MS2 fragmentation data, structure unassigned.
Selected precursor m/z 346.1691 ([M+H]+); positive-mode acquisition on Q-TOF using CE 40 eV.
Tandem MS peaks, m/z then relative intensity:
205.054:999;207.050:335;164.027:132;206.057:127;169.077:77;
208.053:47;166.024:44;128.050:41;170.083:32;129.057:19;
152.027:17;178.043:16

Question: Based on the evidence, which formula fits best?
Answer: C19H24ClN3O
Question: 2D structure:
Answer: Cc1nn(-c2ccccc2Cl)cc1CNCC(O)(C1CC1)C1CC1
